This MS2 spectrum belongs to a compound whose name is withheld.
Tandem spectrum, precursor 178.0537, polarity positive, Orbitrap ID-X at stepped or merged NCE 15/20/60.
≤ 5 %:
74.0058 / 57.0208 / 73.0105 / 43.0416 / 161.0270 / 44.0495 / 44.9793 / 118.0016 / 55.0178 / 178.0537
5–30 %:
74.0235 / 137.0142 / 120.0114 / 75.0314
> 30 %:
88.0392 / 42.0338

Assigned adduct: [M+H]+. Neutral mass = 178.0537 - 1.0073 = 177.0464 Da.
Exam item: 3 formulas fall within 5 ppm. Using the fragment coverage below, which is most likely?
C4H5F2N5O +1.2 ppm, 38%
C6H11NO3S +2.6 ppm, 99%
C6H9ClFN3 -2.7 ppm, 27%
The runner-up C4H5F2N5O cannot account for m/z 88.0392, which C6H11NO3S explains as C3H6NO2+.
The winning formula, C6H11NO3S, shows a +2.6 ppm deviation and RDBE 2.
Main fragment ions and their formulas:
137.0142 C3H7NO3S+, loss of C3H5
120.0114 C3H6NO2S+, loss of C3H6O
88.0392 C3H6NO2+, loss of C3H6OS
75.0314 C2H5NO2+, loss of C4H7OS
74.0235 C2H4NO2+, loss of C4H8OS
74.0058 C2H4NS+, loss of C4H8O3
42.0338 C2H4N+, loss of C4H8O3S
Natural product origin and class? Amino acids and Peptides > Small peptides
Associated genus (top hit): Allium
The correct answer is Alliin, C6H11NO3S, SMILES C=CC[S+]([O-])CC(N)C(=O)O.
